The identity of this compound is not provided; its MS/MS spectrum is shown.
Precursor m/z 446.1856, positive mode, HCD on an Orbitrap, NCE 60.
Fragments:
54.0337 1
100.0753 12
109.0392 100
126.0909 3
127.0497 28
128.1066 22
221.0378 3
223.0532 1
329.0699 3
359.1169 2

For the [M+H]+ case the neutral comes to 446.1856 - 1.0073 = 445.1783 Da.
5 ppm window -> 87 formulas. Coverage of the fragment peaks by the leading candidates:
C21H27N5O4S -0.1 ppm, 100%
C15H26F3N5O7 -0.2 ppm, 100%
C20H29ClFN3O5 +0.8 ppm, 100%
C19H29FN3O6P +1.2 ppm, 100%
C29H23N3O2 -1.6 ppm, 100%
Product-ion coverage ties C21H27N5O4S with C29H23N3O2; formula assigned as C21H27N5O4S (-0.1 ppm, RDBE 11).
Observed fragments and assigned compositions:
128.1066 C7H14NO+, loss of C14H14N4O3S
126.0909 C7H12NO+, loss of C14H16N4O3S
109.0392 C5H5N2O+, loss of C16H23N3O3S
100.0753 C5H10NO+, loss of C16H18N4O3S; methylene-morpholinium
The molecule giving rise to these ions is COc1ccc(OC)c2sc(N(CCCN3CCOCC3)C(=O)c3ccn(C)n3)nc12 (C21H27N5O4S).
